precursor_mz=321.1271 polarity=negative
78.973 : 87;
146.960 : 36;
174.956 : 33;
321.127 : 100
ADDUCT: [M-H]-
CANDIDATE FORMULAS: C14H24FO5P (-0.5 ppm), C11H22F4N2O2S (+1.8 ppm), C16H22N2O3S (-2.3 ppm), C16H25ClF2S (+3.2 ppm); 22 CHNOPSFCl formulas within 5 ppm
FORMULA: C16H22N2O3S
FRAGMENTS: 78.973 HNO2S-
SMILES: NS(=O)(=O)Cc1cccc(C(=O)NC2CC23CCCCC3)c1
INSTRUMENT: Orbitrap ID-X
COLLISION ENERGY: NCE 30%
